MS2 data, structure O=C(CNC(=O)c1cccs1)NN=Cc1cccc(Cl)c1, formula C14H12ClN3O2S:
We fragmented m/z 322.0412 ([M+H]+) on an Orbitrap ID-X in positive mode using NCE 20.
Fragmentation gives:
strong (>30%): 110.990 [C5H3OS+] 140.016 [C6H6NOS+] 155.037 [C7H8ClN2+] 168.011 [C7H6NO2S+]
